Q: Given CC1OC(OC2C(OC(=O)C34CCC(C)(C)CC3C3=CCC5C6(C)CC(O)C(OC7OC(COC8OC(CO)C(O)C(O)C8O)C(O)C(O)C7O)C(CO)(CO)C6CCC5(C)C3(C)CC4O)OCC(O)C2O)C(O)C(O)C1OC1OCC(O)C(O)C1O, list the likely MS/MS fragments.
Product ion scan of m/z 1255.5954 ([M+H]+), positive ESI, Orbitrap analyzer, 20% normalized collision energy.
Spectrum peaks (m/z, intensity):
97.0279(16)
111.0437(17)
225.0761(16)
243.0859(12)
279.1075(24)
309.1169(15)
455.3151(27)
467.3161(20)
485.3253(100)
503.3358(79)
521.3467(62)
667.4046(14)
